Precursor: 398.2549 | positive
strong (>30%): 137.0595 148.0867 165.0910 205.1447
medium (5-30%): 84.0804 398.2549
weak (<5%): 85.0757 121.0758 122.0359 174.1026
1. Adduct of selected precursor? [M+H]+
2. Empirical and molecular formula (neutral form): C22H31N5O2
3. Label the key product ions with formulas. 205.1447 C11H17N4+; 165.0910 C10H13O2+; 148.0867 C8H10N3+
4. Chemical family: Piperazines
5. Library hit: 1-{6-[(4-ETHOXY-3-METHOXYPHENYL)METHYL]-5H,6H,7H,8H-PYRIDO[4,3-D]PYRIMIDIN-2-YL}-4-METHYLPIPERAZINE
6. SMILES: CN1CCN(c2ncc3c(n2)CCN(Cc2ccc(OCC)c(OC)c2)C3)CC1
7. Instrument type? Orbitrap ID-X
8. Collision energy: merged NCE 20/30/60
